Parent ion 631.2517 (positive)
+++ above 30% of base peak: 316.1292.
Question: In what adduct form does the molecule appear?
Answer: [2M+H]+
Question: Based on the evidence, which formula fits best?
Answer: C16H17N3O4
Question: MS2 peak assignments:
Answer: 316.1292 C16H18N3O4+
Question: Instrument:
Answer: Bruker timsTOF Pro 2
Question: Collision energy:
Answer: 20 eV
Question: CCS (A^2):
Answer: 240.4
